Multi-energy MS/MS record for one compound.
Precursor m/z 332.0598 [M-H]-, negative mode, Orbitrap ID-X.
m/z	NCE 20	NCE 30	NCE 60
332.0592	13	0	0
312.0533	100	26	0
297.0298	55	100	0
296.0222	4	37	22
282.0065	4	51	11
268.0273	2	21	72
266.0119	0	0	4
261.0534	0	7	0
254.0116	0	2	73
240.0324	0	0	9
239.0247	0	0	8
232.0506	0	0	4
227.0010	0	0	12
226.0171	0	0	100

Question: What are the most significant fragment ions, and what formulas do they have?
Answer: 312.0533 C16H11ClN3O2-, 297.0298 C15H8ClN3O2-, 296.0222 C15H7ClN3O2-, 282.0065 C14H5ClN3O2-, 268.0273 C14H7ClN3O-
Question: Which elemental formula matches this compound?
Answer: C16H13ClFN3O2
Question: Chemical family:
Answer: Organoheterocyclic compounds > Diazanaphthalenes > Benzodiazines
Question: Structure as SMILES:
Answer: COc1cc2ncnc(Nc3ccc(Cl)cc3F)c2cc1OC
